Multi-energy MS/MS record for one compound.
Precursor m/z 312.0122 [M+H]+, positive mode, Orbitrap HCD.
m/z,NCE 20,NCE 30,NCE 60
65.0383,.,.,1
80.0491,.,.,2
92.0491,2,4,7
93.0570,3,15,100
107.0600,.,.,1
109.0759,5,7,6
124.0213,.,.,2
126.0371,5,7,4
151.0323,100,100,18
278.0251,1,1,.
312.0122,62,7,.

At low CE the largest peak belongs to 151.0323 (C7H7N2S+); by high CE, 93.0570 (C6H7N+) is largest.
1. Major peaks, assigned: 151.0323 C7H7N2S+, 93.0570 C6H7N+
2. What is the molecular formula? C13H11Cl2N3S
3. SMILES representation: SC(=NCc1cccnc1)Nc1ccc(Cl)c(Cl)c1
